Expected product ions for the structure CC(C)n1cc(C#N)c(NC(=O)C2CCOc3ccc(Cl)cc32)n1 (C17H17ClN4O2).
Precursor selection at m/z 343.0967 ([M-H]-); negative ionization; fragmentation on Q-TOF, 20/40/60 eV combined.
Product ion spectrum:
STRONG, above 30% of base peak: 343.0961,167.0270
MEDIUM, 5-30%: 106.0282,193.0060,175.0627,149.0830,133.0153
Collision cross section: 254.5
